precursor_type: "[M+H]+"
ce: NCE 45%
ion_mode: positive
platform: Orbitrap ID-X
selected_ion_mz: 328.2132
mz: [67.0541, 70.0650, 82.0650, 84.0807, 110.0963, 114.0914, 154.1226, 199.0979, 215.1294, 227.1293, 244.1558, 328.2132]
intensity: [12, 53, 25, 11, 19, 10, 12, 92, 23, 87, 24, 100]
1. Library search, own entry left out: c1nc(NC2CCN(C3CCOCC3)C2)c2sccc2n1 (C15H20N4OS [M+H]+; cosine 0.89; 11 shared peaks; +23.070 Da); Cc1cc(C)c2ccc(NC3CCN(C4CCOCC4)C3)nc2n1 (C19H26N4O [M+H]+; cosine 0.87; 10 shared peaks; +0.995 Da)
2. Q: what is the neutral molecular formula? C18H25N5O
3. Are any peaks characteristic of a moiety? 70.0650 = pyrrolinium (proline/pyrrolidine immonium)
4. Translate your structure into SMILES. c1cn2nc(C3CC3)cc2c(NC2CCN(C3CCOCC3)C2)n1
